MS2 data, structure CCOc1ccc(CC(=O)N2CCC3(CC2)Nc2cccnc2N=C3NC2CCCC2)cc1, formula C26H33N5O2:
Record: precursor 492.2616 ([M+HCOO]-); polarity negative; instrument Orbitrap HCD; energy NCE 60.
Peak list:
dominant, over 30%: 284.1890, 199.0993. intermediate, 5 to 30%: 239.1307, 44.9980, 227.1308, 170.0727. minor, up to 5%: 41.9983, 201.1151.
